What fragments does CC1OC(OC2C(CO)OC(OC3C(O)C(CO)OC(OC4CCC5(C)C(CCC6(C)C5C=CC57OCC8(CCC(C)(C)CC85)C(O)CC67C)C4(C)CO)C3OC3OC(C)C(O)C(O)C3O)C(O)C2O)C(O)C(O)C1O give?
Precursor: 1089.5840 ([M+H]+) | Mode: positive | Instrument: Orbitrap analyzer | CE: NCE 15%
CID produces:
(85.028 13) C4H5O2+,(129.055 30) C6H9O3+,(147.065 24) C6H11O4+,(239.092 9),(255.086 12),(257.102 11),(273.097 29) C12H17O7+,(293.124 60) C12H21O8+,(309.119 81) C12H21O9+,(419.332 18) C30H43O+,(437.342 100) C30H45O2+,(455.353 44) C30H47O3+
